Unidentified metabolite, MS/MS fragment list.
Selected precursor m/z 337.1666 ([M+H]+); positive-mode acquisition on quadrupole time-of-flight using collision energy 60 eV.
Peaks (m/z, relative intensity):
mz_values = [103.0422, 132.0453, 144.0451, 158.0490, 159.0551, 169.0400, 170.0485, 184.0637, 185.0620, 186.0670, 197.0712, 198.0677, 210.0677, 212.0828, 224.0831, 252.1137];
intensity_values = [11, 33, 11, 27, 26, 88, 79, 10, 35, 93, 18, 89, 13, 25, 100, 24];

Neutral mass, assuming [M+H]+: 337.1666 - 1.0073 = 336.1593 Da.
Candidates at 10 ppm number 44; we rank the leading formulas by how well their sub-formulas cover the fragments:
C19H20N4O2 +2.1 ppm, 100%
C12H17FN10O +6.7 ppm, 93%
C9H18F2N10O2 +3.3 ppm, 92%
C12H25FN6S2 +8.1 ppm, 90%
C19H20N4O2 explains the most fragment signal, so it is taken as the formula (+2.1 ppm, 12 rings plus double bonds).
Fragment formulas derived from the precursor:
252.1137 C15H14N3O+, loss of C4H7NO
224.0831 C13H10N3O+, loss of C6H11NO
212.0828 C12H10N3O+, loss of C7H11NO
198.0677 C11H8N3O+, loss of C8H13NO
186.0670 C10H8N3O+, loss of C9H13NO
170.0485 C10H6N2O+, loss of C9H15N2O
169.0400 C10H5N2O+, loss of C9H16N2O
Substructure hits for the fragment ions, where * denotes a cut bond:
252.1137 *C1CCCCN1c1ncnc2c1oc1ccccc12
224.0831 *CCCN(*)c1ncnc2c1oc1ccccc12
212.0828 *CCN(*)c1ncnc2c1oc1ccccc12
198.0677 *CN(*)c1ncnc2c1oc1ccccc12
Taken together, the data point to O=C1CC(C2CCCCN2c2ncnc3c2oc2ccccc23)CN1 (C19H20N4O2).
